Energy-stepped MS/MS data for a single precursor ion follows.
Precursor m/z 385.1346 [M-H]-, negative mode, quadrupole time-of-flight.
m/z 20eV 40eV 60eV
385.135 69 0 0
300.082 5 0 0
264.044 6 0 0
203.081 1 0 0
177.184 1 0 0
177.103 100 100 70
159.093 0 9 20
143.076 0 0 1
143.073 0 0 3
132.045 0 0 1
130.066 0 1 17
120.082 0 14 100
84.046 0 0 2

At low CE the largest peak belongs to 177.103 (C10H13N2O-); by high CE, 120.082 (C8H10N-) is largest.
Q: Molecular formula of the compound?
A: C19H22N4O3S
Q: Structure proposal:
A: CCc1ccccc1NC(=O)CNC(=O)Cc1csc(N2CCCC2=O)n1
Q: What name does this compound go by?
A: N-{[(2-ethylphenyl)carbamoyl]methyl}-2-[2-(2-oxopyrrolidin-1-yl)-1,3-thiazol-4-yl]acetamide
